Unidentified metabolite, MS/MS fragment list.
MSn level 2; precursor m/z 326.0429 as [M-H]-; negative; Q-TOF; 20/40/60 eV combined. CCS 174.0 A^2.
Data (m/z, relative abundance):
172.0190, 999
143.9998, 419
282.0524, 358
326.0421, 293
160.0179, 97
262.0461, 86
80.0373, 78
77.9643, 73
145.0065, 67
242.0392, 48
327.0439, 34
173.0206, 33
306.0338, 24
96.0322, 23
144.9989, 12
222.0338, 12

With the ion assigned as [M-H]-, the free molecule has mass 326.0429 + 1.0073 = 327.0502.
The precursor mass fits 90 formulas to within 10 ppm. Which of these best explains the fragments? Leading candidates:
C10H12F3N3O4S +0.4 ppm, 99%
C8H6F5N7O2 -0.4 ppm, 95%
C9H10F4N5O2P -2.0 ppm, 95%
C13H6FN7O3 -4.4 ppm, 95%
In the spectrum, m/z 77.9643 is attributed to NO2S- from C10H12F3N3O4S, which C8H6F5N7O2 cannot reproduce.
Most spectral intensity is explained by C10H12F3N3O4S; it sits at +0.4 ppm with RDBE 5.
Major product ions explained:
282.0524 C9H11F3N3O2S-, loss of carbon dioxide (CO2)
262.0461 C9H10F2N3O2S-, loss of CHFO2
172.0190 C5H6N3O2S-, loss of C5H5F3O2
77.9643 NO2S-, loss of C10H11F3N2O2
Record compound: rac-(3R,4R)-1-[(5-methyl-1H-pyrazol-4-yl)sulfonyl]-4-(trifluoromethyl)pyrrolidine-3-carboxylic acid [C10H12F3N3O4S] Cc1[nH]ncc1S(=O)(=O)N1CC(C(=O)O)C(C(F)(F)F)C1
